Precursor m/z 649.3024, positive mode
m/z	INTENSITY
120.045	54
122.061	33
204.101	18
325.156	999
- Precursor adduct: [2M+H]+
- Neutral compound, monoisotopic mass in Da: 324.1474
- State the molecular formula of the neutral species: C19H20N2O3
- double_bond_equivalents: 11
- Compound: 2-[1-(6-methylpyridine-3-carbonyl)piperidin-4-yl]benzoic acid
- Suggested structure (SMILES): Cc1ccc(C(=O)N2CCC(c3ccccc3C(=O)O)CC2)cn1
- Which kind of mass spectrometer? Bruker timsTOF Pro 2
- CE: stepped 20/40/60 eV
- CCS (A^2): 250.1
